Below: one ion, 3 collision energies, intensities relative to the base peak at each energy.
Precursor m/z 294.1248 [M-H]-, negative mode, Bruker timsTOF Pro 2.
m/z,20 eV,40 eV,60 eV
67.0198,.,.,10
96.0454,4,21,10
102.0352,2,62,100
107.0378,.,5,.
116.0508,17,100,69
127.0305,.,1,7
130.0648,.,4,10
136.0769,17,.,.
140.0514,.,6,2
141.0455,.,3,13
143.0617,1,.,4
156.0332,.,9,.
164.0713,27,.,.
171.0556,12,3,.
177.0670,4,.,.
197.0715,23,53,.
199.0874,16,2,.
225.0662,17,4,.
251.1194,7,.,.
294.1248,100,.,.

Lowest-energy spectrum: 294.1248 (C17H16N3O2-) on top. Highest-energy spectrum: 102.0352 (C7H4N-) on top.
1. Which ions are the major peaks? 225.0662 C13H9N2O2-; 199.0874 C12H11N2O-; 197.0715 C12H9N2O-; 171.0556 C10H7N2O-; 164.0713 C9H10NO2-; 141.0455 C9H5N2-; 136.0769 C8H10NO-; 116.0508 C8H6N-
2. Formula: C17H17N3O2
3. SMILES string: CC#CCNC(=O)C1CCC(=O)N1Cc1cccc(C#N)c1
